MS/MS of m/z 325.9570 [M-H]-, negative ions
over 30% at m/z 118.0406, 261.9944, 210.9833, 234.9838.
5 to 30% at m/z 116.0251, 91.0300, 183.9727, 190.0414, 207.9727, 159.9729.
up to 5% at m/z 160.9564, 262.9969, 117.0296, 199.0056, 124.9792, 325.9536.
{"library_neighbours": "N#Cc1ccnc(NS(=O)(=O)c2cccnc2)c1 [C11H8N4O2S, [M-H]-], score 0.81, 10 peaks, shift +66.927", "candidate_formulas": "C7H4ClF2N5O4S (+0.7 ppm), C9HF4NO8 (+1.4 ppm), C12H7Cl2N3O2S (+2.1 ppm), C8H2F4N3O5P (-7.8 ppm); 66 CHNOPSFCl formulas within 10 ppm", "formula": "C12H7Cl2N3O2S", "fragments": "118.0406 C6H4N3-; 116.0251 C6H2N3-; 91.0300 C5H3N2-", "smiles": "N#Cc1ccc(NS(=O)(=O)c2ccc(Cl)c(Cl)c2)nc1", "instrument": "Bruker timsTOF Pro 2", "collision_energy": "40 eV", "ccs": "165.7"}
